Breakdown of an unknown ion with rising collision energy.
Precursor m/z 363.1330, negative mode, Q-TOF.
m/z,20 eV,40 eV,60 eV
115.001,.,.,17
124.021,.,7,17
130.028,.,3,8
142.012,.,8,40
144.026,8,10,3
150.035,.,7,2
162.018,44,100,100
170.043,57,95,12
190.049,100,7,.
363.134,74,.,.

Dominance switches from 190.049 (C8H7F3NO-) to 162.018 (C6H3F3NO-) across the collision energy range.
ADDUCT	[M-H]-
FRAGMENTS	190.049 C8H7F3NO-; 162.018 C6H3F3NO-; 144.026 C6H4F2NO-; 142.012 C6H2F2NO-
FORMULA	C19H19F3N2O2
NAME	2-[2-oxo-5-(trifluoromethyl)-1,2-dihydropyridin-1-yl]-N-(1,2,3,4-tetrahydronaphthalen-1-yl)propanamide
SMILES	CC(C(=O)NC1CCCc2ccccc21)n1cc(C(F)(F)F)ccc1=O
